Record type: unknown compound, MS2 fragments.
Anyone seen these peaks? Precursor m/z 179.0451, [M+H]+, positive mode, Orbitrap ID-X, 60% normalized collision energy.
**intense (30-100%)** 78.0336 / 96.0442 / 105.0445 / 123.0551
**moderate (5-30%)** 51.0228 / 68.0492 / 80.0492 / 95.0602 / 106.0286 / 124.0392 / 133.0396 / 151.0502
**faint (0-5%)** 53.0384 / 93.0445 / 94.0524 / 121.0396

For [M+H]+ the neutral molecule weighs 179.0451 - 1.0073 = 178.0378.
Only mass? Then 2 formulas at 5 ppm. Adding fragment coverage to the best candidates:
C8H6N2O3 -0.1 ppm, 100%
C6H8F2N2S +1.1 ppm, 30%
A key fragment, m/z 123.0551, matches C6H7N2O+ derived from C8H6N2O3 and has no counterpart in C6H8F2N2S.
Most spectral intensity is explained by C8H6N2O3; it sits at -0.1 ppm with RDBE 7.
How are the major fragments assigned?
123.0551 C6H7N2O+, loss of C2O2
105.0445 C6H5N2+, loss of C2H2O3
96.0442 C5H6NO+, loss of C3HNO2
95.0602 C5H7N2+, loss of C3O3
78.0336 C5H4N+, loss of C3H3NO3
With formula C8H6N2O3, the structure that explains the spectrum is C(=O)(O)c1ccnc2c1CC(=O)N2.
